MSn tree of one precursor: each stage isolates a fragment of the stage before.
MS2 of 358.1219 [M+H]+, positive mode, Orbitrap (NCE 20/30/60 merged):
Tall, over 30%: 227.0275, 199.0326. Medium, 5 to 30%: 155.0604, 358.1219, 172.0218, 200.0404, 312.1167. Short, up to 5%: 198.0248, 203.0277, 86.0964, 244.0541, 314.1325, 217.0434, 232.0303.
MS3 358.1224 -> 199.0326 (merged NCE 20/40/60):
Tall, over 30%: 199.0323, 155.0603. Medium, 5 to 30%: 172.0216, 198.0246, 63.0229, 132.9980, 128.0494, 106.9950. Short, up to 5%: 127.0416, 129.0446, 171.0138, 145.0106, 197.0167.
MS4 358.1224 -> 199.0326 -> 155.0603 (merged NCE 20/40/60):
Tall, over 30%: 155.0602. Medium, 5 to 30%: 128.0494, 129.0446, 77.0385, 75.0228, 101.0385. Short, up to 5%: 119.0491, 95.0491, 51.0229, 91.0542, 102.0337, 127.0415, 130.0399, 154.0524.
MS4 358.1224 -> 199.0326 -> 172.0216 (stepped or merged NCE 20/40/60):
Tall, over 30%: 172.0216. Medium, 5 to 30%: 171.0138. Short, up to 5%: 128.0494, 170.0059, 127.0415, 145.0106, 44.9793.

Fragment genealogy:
C18H20N3O3S+ -(C7H13NO3)-> C11H7N2S+ -(CS)-> C10H7N2+
C18H20N3O3S+ -(C7H13NO3)-> C11H7N2S+ -(CHN)-> C10H6NS+
Which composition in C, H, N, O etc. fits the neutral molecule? C18H19N3O3S. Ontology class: Carboxylic acids and derivatives / Amino acids, peptides, and analogues. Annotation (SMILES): CCC(C)C(NC(=O)c1ccc2nc(-n3cccc3)sc2c1)C(=O)O.
